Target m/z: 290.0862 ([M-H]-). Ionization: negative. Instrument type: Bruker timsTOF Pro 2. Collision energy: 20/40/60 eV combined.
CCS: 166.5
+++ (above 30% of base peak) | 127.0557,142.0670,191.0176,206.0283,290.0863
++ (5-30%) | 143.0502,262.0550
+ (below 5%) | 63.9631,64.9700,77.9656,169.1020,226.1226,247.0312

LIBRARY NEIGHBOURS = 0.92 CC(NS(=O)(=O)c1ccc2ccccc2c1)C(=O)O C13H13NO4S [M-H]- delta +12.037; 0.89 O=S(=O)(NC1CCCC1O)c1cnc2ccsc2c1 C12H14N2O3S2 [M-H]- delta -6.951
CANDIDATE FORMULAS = C7H19ClFN5O2S (+0.9 ppm), C15H17NO3S (+1.9 ppm), C12H16ClF2N3O (-5.2 ppm); 30 CHNOPSFCl formulas within 10 ppm
FORMULA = C15H17NO3S
GROUPS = alcohol; sulfonamide; benzene ring
SMILES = O=S(=O)(NCC1(O)CCC1)c1cccc2ccccc12
NAME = N-[(1-hydroxycyclobutyl)methyl]naphthalene-1-sulfonamide
